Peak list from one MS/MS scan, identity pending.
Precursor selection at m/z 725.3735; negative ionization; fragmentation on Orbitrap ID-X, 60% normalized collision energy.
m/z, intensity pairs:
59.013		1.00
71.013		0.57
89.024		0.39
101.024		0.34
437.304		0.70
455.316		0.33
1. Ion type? [M+HCOO]-
2. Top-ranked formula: C36H56O12
3. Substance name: Bartogenic acid 28-O-b-D-glucopyranosyl
4. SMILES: CC1(C)CCC2(C(=O)OC3OC(CO)C(O)C(O)C3O)CCC3(C)C(=CCC4C5(C)CC(O)C(O)C(C)(C(=O)O)C5CCC43C)C2C1O
